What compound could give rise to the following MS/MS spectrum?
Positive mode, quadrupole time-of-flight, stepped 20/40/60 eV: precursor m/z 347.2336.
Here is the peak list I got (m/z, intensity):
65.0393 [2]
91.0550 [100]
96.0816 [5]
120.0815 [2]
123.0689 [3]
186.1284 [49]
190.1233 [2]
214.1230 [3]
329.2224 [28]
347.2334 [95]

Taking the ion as [M+H]+, the neutral mass is 347.2336 - 1.0073 = 346.2263 Da.
20 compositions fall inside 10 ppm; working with C20H30N2O3 (+2.0 ppm; RDBE 7).
Formulas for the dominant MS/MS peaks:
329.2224 C20H29N2O2+, loss of water (H2O)
214.1230 C14H16NO+, loss of C6H15NO2
186.1284 C13H16N+, loss of C7H15NO3
96.0816 C6H10N+, loss of C14H21NO3
91.0550 C7H7+, loss of C13H24N2O3; benzyl/tropylium
Bond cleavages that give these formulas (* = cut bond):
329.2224 *C1(CC(=O)NC(C)C2CCOC2)CCCN(Cc2ccccc2)C1
214.1230 *C(=O)CC1(*)CCCN(Cc2ccccc2)C1
186.1284 *CC1(*)CCCN(Cc2ccccc2)C1
91.0550 *Cc1ccccc1
Answer: 2-(1-benzyl-3-hydroxypiperidin-3-yl)-N-[1-(oxolan-3-yl)ethyl]acetamide; C20H30N2O3; c1ccccc1CN1CCCC(O)(CC(=O)NC(C)C2CCOC2)C1
